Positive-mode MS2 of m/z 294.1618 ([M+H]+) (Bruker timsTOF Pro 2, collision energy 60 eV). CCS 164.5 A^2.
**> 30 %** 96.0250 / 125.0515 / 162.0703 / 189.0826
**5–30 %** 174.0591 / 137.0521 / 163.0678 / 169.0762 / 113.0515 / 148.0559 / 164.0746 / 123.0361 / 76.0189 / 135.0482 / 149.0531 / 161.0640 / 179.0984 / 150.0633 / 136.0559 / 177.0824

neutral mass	293.1540
precursor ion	C15H21FN3O2+
fragments	189.0826 C11H10FN2+, 174.0591 C10H7FN2+, 169.0762 C11H9N2+, 163.0678 C9H8FN2+, 162.0703 C10H9FN+, 137.0521 C7H6FN2+, 125.0515 C6H6FN2+, 96.0250 C5H3FN+
formula	C15H20FN3O2
rdbe	7
groups	amide; aniline nitrogen; pyridine; morpholine; pyrrolidine; aryl fluoride
smiles	CC1CN(c2ncccc2F)CC1C(=O)N1CCOCC1
